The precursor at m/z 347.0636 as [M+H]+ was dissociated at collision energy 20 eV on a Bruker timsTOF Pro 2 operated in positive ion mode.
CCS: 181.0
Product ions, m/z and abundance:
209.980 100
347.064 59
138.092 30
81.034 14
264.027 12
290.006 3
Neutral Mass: 346.0558
Formula: C15H14N4O2S2
Smiles: s1ccc(-c2nnc(NC(=O)N(Cc3ccoc3)C3CC3)s2)c1
